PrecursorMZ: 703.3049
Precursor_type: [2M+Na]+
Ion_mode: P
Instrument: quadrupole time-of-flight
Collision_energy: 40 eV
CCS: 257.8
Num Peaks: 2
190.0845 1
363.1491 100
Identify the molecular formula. C20H21FN2O2. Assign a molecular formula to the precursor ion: C40H42F2N4NaO4+.
